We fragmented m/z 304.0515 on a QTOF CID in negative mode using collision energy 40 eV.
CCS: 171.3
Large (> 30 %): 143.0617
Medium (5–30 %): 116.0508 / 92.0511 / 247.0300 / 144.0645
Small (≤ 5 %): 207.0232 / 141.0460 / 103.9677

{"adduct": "[M-H]-", "candidate_formulas": "C20H7N3O (-0.4 ppm), C12H9ClFN7 (-1.4 ppm), C12H11N5O3S (+1.7 ppm), C11H13ClF5NO (-5.9 ppm), C12H11F4N3S (-7.2 ppm); 61 CHNOPSFCl formulas within 10 ppm", "formula": "C12H11N5O3S", "fragments": "207.0232 C9H7N2O2S-, 143.0617 C9H7N2-, 141.0460 C9H5N2-", "rdbe": "10", "smiles": "Cc1nc(NS(=O)(=O)c2cnn(-c3ccccc3)c2)no1"}
